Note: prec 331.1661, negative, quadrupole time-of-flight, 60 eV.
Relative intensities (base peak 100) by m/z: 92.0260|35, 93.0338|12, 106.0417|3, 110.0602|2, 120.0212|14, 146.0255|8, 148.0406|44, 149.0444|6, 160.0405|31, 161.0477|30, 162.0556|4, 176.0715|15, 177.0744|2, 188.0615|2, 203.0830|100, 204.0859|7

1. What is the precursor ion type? [M-H]-
2. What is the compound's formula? C18H24N2O4
3. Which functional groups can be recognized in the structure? amide, phenol, methoxy, benzene ring, piperazine
4. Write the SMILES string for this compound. C(=O)(N1CCN(C(=O)c2ccc(O)cc2)CC1)C(C)(OC)C1CC1
